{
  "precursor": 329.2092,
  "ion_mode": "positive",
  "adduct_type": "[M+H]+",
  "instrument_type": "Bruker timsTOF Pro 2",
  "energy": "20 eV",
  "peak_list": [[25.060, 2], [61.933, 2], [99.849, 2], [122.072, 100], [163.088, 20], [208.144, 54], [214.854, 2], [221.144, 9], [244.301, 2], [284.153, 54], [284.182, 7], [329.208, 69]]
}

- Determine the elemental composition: C17H24N6O
- Interpreted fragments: 284.153 C15H18N5O+, 163.088 C9H11N2O+, 122.072 C6H8N3+
- List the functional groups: lactam; pyrazole; pyrimidine
- Structure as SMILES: CCN1C(=O)CCC(CNc2ccnc(C)n2)C1c1cnn(C)c1
